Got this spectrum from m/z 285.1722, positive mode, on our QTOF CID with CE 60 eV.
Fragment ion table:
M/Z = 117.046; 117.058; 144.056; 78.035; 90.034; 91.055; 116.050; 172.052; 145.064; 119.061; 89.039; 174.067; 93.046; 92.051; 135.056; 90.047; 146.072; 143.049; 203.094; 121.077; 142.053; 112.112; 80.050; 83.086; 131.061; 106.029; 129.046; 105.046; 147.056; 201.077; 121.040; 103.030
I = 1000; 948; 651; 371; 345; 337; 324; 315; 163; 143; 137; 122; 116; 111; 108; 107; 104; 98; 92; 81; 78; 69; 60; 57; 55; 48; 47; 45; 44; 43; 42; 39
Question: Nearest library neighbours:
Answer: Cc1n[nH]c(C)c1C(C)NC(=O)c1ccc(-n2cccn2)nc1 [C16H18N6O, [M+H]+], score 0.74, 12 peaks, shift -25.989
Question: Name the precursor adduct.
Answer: [M+H]+
Question: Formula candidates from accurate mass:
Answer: C16H20N4O (+4.3 ppm), C12H26ClFN2O2 (-6.2 ppm), C8H24N6O3S (+6.6 ppm); 16 CHNOPSFCl formulas within 10 ppm
Question: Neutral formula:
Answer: C16H20N4O
Question: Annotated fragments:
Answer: 172.052 C9H6N3O+; 144.056 C8H6N3+; 117.046 C7H5N2+; 90.034 C6H4N+; 78.035 C5H4N+
Question: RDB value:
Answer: 9
Question: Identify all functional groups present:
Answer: amide; pyridine; pyrazole
Question: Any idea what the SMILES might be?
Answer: C1CCCC(N(C)C(=O)c2ccc(-n3cccn3)nc2)C1
